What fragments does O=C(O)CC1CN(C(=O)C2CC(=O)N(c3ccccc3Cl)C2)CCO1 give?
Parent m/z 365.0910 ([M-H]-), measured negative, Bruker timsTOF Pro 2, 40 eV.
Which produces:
m/z=126.0123; RelativeIntensity=1000; ann=C6H5ClN-
m/z=194.0370; RelativeIntensity=837; ann=C10H9ClNO-
m/z=238.0267; RelativeIntensity=571
m/z=99.0089; RelativeIntensity=417; ann=C4H3O3-
m/z=220.0168; RelativeIntensity=366; ann=C11H7ClNO2-
m/z=149.0495; RelativeIntensity=148
m/z=138.0558; RelativeIntensity=128; ann=C7H8NO2-
m/z=124.0388; RelativeIntensity=88; ann=C6H6NO2-
m/z=116.0516; RelativeIntensity=63; ann=C8H6N-
m/z=136.0762; RelativeIntensity=59; ann=C8H10NO-
m/z=122.0620; RelativeIntensity=56; ann=C7H8NO-
m/z=124.0757; RelativeIntensity=53; ann=C7H10NO-
m/z=123.0314; RelativeIntensity=52
m/z=194.0851; RelativeIntensity=45; ann=C13H10N2-
m/z=179.0572; RelativeIntensity=41
m/z=144.0655; RelativeIntensity=39; ann=C6H10NO3-
m/z=142.0534; RelativeIntensity=38
m/z=208.0170; RelativeIntensity=38; ann=C10H7ClNO2-
m/z=134.0607; RelativeIntensity=35; ann=C8H8NO-
m/z=85.0279; RelativeIntensity=29; ann=C4H5O2-
